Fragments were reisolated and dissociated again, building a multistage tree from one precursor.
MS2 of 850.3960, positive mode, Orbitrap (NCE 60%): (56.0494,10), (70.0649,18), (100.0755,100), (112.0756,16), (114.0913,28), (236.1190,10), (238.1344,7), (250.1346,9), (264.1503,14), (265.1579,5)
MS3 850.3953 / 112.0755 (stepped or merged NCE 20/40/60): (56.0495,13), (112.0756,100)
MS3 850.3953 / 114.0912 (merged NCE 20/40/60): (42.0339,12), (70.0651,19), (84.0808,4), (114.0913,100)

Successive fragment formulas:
C46H56N7O7S+, minus C40H46N6O6S gives C6H10NO+
C46H56N7O7S+, minus C40H44N6O6S gives C6H12NO+
Q: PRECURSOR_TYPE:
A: [M+H]+
Q: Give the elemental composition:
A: C46H55N7O7S
Q: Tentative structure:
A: Cc1nn(C)c(COc2ccc(N3CCN(S(=O)(=O)N(C)C)CC3)cc2)c1-c1cccc2c(CCCOc3cccc4ccccc34)c(C(=O)O)n(CCN3CCOCC3)c12
